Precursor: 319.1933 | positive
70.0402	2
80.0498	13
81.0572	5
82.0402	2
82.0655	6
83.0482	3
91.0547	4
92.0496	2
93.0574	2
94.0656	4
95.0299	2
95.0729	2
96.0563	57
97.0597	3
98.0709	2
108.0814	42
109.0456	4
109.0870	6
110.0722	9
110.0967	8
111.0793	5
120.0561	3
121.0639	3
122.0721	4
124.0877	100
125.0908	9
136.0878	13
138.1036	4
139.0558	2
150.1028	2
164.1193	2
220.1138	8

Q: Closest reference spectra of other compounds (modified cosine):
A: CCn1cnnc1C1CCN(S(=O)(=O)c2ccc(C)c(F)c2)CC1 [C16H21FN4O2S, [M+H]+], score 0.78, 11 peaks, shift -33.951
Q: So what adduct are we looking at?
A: [M+H]+
Q: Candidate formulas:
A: C17H23FN4O (+1.4 ppm), C15H28FN2O2P (-3.8 ppm), C20H22N4 (+5.0 ppm), C16H27FO5 (+5.6 ppm), C19H26O4 (+9.2 ppm); 19 CHNOPSFCl formulas within 10 ppm
Q: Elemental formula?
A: C17H23FN4O
Q: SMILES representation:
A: CCn1cnnc1C1CCN(CCOc2ccc(F)cc2)CC1
Q: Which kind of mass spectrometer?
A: Bruker timsTOF Pro 2
Q: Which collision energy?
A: 60 eV
Q: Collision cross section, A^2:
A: 177.2
